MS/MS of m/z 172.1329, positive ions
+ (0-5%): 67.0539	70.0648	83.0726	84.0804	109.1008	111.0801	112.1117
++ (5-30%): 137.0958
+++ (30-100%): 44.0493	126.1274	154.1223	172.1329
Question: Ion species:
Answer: [M+H]+
Question: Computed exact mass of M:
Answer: 171.1259
Question: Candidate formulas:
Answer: C9H17NO2 (-1.8 ppm)
Question: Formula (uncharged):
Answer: C9H17NO2
Question: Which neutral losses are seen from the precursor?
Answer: H2O (water) to 154.1223; CH2O2 (formic acid (or H2O + CO)) to 126.1274
Question: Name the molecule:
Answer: 2-methyl-2-(piperidin-3-yl)propanoic acid
Question: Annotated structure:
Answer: CC(C)(C(=O)O)C1CCCNC1
Question: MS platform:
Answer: Orbitrap ID-X
Question: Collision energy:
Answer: 30% (normalized)
